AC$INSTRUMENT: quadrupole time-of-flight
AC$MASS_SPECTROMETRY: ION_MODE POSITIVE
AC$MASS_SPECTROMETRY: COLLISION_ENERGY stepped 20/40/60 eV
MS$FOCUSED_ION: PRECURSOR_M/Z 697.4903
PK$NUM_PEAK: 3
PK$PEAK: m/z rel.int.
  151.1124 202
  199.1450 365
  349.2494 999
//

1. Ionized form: [2M+H]+
2. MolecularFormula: C20H32N2O3
3. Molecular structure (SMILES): O1CCC(C(N)=O)C1C1CCN(C(=O)C=C2CCC(C)(C)CC2)CC1
